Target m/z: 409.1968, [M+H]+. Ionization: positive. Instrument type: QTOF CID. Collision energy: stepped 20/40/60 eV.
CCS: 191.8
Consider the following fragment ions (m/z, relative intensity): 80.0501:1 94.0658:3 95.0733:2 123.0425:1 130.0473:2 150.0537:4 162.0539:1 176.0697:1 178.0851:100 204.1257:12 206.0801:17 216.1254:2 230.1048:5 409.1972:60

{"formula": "C19H23F3N6O", "groups": "amide, tertiary amine, piperidine, pyrazole, pyrimidine, trifluoromethyl", "smiles": "Cc1cc(C)nc(-n2nc(C)cc2NC(=O)CN2CCCC3C2C3C(F)(F)F)n1"}
